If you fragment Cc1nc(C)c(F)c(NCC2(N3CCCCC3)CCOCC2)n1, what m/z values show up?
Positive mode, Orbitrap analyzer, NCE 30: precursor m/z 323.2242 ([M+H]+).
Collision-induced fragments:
{[86.0962]=35 | [97.0646]=30 | [142.0773]=13 | [182.1538]=25 | [208.1242]=4 | [220.1237]=2 | [238.1348]=100 | [323.2236]=5}
